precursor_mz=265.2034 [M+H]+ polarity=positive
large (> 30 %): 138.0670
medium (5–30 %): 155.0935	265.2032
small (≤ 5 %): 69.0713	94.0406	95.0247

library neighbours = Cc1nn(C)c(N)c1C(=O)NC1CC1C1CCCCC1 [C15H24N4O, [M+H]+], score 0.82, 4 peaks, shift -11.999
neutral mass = 264.1950
candidate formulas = C12H29N2O2P (-2.0 ppm), C13H29ClN2O (-2.7 ppm), C14H24N4O (+4.2 ppm), C11H28N4OS (-8.6 ppm), C13H28O5 (+9.3 ppm); 6 CHNOPSFCl formulas within 10 ppm
formula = C14H24N4O
precursor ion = C14H25N4O+
fragments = 155.0935 C6H11N4O+, 138.0670 C6H8N3O+
rdbe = 5
smiles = O=C(NCCNC(CCC)C1CCC1)c1ccn[nH]1
name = N-{2-[(1-cyclobutylbutyl)amino]ethyl}-1H-pyrazole-5-carboxamide
instrument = Bruker timsTOF Pro 2
collision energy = 20 eV
